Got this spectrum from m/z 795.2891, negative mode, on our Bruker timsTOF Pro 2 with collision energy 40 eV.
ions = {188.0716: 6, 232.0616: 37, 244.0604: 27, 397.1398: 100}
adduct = [2M-H]-
neutral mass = 398.1478
formula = C21H22N2O6
fragments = 397.1398 C21H21N2O6-, 244.0604 C13H10NO4-, 232.0616 C12H10NO4-
groups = carboxylic acid; amide; lactam; methoxy; benzene ring
smiles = C(NC(=O)C1CC(=O)N(c2ccc(OC)c(OC)c2)C1)c1cccc(C(=O)O)c1
name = 3-({[1-(3,4-dimethoxyphenyl)-5-oxopyrrolidin-3-yl]formamido}methyl)benzoic acid
